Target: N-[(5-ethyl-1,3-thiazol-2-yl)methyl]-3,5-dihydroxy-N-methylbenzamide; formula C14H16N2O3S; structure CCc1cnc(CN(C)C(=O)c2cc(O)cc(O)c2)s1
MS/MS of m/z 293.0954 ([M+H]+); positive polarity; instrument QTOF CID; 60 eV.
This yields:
**s [>30%]** 81.0346, 109.0292, 99.0274
**m [5-30%]** 137.0241, 126.0382, 68.9985
**w [<5%]** 93.0582, 97.0112, 84.0036, 92.0503
CCS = 171.5
